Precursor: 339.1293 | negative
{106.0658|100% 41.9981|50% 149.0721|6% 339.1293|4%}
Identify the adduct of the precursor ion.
[M-H]-
Chemical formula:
C18H20N4OS
Main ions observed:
149.0721 C8H9N2O-, 106.0658 C7H8N-, 41.9981 CNO-
Any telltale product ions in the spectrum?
41.9981 = cyanate
Annotated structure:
c1(-c2cccs2)cn(C)c(CCNC(=O)Nc2ccccc2C)n1
MS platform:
Orbitrap ID-X
CE:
NCE 20/30/60 merged
